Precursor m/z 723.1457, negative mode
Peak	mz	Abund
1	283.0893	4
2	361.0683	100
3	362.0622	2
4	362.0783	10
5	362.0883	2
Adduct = [2M-H]-
Formula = C11H17F3N2O6S
Precursor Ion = C22H33F6N4O12S2-
Instrument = Bruker timsTOF Pro 2
Collision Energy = 20 eV
Ccs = 239.8
